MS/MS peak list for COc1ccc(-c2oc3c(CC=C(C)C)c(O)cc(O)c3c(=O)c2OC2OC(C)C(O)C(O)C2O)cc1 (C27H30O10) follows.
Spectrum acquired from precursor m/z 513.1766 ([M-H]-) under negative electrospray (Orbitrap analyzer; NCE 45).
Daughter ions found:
m/z int
367.1173 15
366.1096 64
351.0861 100
337.1070 4
323.0916 44
323.0539 18
311.0551 18
309.1122 5
308.0317 6
305.0809 6
295.0600 11
217.0501 6
